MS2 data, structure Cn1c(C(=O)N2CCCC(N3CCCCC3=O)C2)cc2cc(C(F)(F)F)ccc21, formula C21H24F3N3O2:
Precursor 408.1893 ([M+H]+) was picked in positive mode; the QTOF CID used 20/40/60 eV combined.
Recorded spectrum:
(408.1910,57) [C21H25F3N3O2+] (388.1843,8) [C21H24F2N3O2+] (226.0487,100) [C11H7F3NO+] (209.1294,22) [C11H17N2O2+] (198.0535,7) [C10H7F3N+] (157.0267,19)
CCS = 197.7
